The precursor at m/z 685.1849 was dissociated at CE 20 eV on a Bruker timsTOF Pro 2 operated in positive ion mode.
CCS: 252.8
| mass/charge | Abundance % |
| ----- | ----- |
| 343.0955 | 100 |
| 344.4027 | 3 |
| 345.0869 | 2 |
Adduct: [2M+H]+
Neutral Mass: 342.0884
Formula: C17H15ClN4O2
